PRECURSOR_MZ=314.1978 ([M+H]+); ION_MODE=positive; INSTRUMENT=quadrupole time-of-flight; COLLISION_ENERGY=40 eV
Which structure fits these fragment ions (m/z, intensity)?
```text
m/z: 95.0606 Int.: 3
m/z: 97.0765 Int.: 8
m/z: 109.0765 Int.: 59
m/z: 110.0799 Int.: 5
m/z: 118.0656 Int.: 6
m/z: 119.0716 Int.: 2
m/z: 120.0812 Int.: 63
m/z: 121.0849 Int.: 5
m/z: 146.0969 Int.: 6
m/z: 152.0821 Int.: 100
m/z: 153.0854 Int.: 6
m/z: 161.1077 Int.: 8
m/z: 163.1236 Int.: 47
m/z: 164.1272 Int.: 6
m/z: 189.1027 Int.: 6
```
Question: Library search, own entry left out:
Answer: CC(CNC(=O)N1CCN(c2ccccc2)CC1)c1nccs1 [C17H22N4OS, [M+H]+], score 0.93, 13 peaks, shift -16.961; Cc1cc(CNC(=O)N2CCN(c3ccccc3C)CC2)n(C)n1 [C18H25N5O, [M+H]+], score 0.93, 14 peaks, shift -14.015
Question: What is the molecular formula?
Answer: C17H23N5O
Question: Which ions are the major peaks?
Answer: 152.0821 C7H10N3O+; 120.0812 C8H10N+; 109.0765 C6H9N2+
Question: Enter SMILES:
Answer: Cc1cc(CNC(=O)N2CCN(c3ccccc3)CC2)n(C)n1
